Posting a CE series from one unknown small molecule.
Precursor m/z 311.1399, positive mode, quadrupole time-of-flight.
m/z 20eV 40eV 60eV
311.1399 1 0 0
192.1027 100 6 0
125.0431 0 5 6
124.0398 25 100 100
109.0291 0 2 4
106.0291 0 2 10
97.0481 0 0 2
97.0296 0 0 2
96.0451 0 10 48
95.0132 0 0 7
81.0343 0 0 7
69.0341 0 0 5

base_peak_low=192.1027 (C11H14NO2+); base_peak_high=124.0398 (C6H6NO2+)
Question: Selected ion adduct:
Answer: [M+H]+
Question: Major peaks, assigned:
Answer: 192.1027 C11H14NO2+; 124.0398 C6H6NO2+; 106.0291 C6H4NO+; 96.0451 C5H6NO+
Question: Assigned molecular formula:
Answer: C18H18N2O3
Question: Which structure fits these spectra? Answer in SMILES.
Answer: N#Cc1cccc(OCc2ccoc2C(=O)NC2CCCC2)c1
